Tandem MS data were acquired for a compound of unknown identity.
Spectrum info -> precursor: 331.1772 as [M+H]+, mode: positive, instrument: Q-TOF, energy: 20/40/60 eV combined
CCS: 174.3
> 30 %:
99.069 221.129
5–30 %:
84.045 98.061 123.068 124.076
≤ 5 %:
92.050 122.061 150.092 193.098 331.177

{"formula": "C17H22N4O3", "name": "(2R,3S)-3-(3-cyclopropyl-1,2,4-oxadiazol-5-yl)-4-[(6-methoxypyridin-2-yl)methyl]-2-methylmorpholine", "smiles": "COc1cccc(CN2CCOC(C)C2c2nc(C3CC3)no2)n1"}
